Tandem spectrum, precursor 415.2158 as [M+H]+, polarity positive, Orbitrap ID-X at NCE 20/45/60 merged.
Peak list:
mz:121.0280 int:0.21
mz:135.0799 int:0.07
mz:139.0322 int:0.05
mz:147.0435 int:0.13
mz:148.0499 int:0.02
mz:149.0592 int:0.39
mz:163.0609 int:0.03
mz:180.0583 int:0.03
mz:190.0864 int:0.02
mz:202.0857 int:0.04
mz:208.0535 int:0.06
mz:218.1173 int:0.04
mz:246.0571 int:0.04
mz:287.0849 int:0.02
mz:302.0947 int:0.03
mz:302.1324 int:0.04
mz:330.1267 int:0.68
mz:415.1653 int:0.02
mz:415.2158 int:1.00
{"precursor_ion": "C22H31N4O2S+", "fragments": "330.1267 C17H20N3O2S+, 149.0592 C9H9O2+, 121.0280 C7H5O2+", "formula": "C22H30N4O2S", "groups": "amide; tertiary amine; benzene ring; piperidine; piperazine; thiazole", "name": "1-(4-ETHOXYBENZOYL)-4-{4-[(PIPERIDIN-1-YL)METHYL]-1,3-THIAZOL-2-YL}PIPERAZINE", "smiles": "CCOc1ccc(C(=O)N2CCN(c3nc(CN4CCCCC4)cs3)CC2)cc1"}
